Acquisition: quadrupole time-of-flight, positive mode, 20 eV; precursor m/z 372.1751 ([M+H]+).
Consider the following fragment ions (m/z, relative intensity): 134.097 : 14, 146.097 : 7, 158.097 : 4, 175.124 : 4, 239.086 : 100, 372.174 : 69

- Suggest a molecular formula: C20H25N3O2S
- Main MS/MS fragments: 175.124 C11H15N2+, 158.097 C11H12N+, 146.097 C10H12N+, 134.097 C9H12N+
- Which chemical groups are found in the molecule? aniline nitrogen, sulfonamide, benzene ring, pyrrolidine
- SMILES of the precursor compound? C1Cc2ccccc2CN1S(=O)(=O)NCC1CCN(c2ccccc2)C1
